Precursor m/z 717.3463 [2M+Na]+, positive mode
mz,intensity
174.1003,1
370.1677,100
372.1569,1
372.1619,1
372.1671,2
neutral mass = 347.1780
formula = C17H25N5OS
groups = urea, piperidine, pyrazole, thiazole
smiles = CC(C)(C)c1nc(CNC(=O)N2CCCCC2c2cn[nH]c2)cs1
instrument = Bruker timsTOF Pro 2
collision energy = 40 eV
ccs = 261.2
